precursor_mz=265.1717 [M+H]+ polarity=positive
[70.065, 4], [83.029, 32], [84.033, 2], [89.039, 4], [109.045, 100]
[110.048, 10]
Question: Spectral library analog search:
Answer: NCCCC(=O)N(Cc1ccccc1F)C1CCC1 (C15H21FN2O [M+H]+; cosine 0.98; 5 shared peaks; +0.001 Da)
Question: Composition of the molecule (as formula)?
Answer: C15H21FN2O
Question: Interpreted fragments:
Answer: 109.045 C7H6F+, 89.039 C7H5+, 70.065 C4H8N+
Question: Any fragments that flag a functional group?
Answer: 109.045 = fluorobenzyl
Question: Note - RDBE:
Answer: 6
Question: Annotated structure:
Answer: CCN(Cc1cccc(F)c1)C(=O)CC1(N)CCC1
Question: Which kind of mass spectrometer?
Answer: Bruker timsTOF Pro 2
Question: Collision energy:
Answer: 60 eV
Question: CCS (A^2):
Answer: 163.5
